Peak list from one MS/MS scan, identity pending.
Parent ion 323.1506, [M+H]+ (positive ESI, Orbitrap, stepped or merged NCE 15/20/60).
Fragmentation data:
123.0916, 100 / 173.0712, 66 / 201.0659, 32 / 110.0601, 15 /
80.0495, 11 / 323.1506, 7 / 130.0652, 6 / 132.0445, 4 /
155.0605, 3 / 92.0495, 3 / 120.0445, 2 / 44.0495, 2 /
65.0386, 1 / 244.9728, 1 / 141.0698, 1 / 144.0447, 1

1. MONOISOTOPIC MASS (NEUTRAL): 322.1430
2. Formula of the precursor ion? C18H19N4O2+
3. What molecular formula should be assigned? C18H18N4O2
4. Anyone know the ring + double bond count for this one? 12
5. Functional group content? amide, benzene ring, pyridine, pyrimidine
6. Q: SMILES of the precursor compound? CN(Cc1ccccn1)C(=O)CCc1nc2ccccc2c(=O)[nH]1
